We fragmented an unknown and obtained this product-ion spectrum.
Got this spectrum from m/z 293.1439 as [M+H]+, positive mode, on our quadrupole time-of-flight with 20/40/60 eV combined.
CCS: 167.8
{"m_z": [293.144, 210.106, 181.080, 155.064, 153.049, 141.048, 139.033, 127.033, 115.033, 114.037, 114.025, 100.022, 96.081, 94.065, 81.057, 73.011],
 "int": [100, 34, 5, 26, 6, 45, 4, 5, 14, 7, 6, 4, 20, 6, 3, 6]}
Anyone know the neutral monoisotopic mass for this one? 292.1358. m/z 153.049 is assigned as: C7H9N2S+. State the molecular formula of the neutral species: C14H20N4OS. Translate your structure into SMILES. Cc1csc(N2CCN(Cc3cc(C)on3)CC2C)n1. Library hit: 2-methyl-4-[(5-methyl-1,2-oxazol-3-yl)methyl]-1-(4-methyl-1,3-thiazol-2-yl)piperazine.
